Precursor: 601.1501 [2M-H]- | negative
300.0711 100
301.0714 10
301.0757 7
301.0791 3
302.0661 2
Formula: C13H16FNO4S
Instrument: Bruker timsTOF Pro 2
Collision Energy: 20 eV
Ccs: 223.5
